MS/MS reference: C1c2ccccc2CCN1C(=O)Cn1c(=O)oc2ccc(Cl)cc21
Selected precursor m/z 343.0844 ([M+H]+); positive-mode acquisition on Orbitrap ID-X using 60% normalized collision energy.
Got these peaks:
**Major (above 30% of base peak)** 138.010 [C7H5ClN+]; 139.005; 182.000 [C8H5ClNO2+]
**Moderate (5-30%)** 105.069 [C8H9+]; 117.069 [C9H9+]; 129.009; 134.096 [C9H12N+]
